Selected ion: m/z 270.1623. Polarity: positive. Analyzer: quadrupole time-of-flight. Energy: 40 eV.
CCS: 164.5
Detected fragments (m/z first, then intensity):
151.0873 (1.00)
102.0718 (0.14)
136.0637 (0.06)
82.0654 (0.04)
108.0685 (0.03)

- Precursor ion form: [M+H]+
- Elemental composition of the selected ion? C13H21FN3O2+
- Precursor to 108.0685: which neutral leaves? C7H13FNO2
- What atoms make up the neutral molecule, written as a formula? C13H20FN3O2
- Which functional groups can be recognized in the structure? amide, alcohol, pyrrolidine, pyrazole
- Write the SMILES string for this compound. CC(C)(C)c1cc(C(=O)N2CC(F)CC2CO)[nH]n1
